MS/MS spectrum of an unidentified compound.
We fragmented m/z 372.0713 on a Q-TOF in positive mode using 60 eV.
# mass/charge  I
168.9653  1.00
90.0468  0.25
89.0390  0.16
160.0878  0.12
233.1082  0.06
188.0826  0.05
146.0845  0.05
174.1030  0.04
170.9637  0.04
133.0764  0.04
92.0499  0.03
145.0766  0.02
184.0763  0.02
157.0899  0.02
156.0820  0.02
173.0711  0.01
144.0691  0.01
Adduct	[M+H]+
Fragments	188.0826 C10H10N3O+; 168.9653 C7H6Br+; 160.0878 C9H10N3+; 90.0468 C7H6+; 89.0390 C7H5+
Formula	C18H18BrN3O
Smiles	c1c(CN(C)Cc2ccc(Br)cc2)nc2ccc(C)cn2c1=O
